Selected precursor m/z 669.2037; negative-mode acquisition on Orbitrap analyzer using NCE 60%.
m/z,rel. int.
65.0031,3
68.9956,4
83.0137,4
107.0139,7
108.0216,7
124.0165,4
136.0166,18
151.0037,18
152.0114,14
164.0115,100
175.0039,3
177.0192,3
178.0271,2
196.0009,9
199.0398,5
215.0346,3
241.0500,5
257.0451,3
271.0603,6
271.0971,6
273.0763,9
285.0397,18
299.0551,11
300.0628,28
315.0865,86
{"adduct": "[M+HCOO]-", "neutral_mass": "624.2054", "formula": "C29H36O15", "class": "Flavonoid glycosides", "smiles": "COc1ccc(C=CC(=O)c2c(O)cc(OC3OC(COC4OC(C)C(O)C(O)C4O)C(O)C(O)C3O)cc2OC)cc1O", "name": "Hesperidin methylchalcone"}
